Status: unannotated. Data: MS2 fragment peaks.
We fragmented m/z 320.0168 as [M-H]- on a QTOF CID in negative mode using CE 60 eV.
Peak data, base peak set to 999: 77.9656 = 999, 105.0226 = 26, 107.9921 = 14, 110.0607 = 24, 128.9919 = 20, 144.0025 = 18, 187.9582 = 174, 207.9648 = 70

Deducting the [M-H]- adduct from the precursor gives 320.0168 + 1.0073 = 321.0241 Da.
Elemental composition C12H13ClFNO4S (+0.9 ppm, RDBE 6), picked from 84 formulas within 10 ppm.
Explained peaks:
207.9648 C6H4ClFNO2S-, loss of C6H8O2
187.9582 C6H3ClNO2S-, loss of C6H9FO2
77.9656 NO2S-, loss of C12H12ClFO2
So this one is rac-(1R,3S)-3-(3-chloro-2-fluorobenzenesulfonamido)cyclopentane-1-carboxylic acid, C12H13ClFNO4S, with SMILES O=C(O)C1CCC(NS(=O)(=O)c2cccc(Cl)c2F)C1.
